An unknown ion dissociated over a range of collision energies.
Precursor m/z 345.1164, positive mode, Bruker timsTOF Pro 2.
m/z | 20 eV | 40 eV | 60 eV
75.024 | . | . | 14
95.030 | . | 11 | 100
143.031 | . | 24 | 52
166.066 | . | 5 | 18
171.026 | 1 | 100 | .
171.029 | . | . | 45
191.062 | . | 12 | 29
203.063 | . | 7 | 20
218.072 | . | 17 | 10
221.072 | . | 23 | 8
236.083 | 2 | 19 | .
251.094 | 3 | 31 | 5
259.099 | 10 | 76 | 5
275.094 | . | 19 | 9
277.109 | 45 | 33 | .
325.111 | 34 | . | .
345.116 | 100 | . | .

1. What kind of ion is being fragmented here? [M+H]+
2. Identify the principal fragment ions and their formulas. 325.111 C17H14FN4O2+; 277.109 C16H13N4O+; 171.026 C8H5F2O2+; 143.031 C7H5F2O+
3. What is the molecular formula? C17H14F2N4O2
4. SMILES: Cn1cnc(-c2cccc(NC(=O)c3cccc(OC(F)F)c3)c2)n1
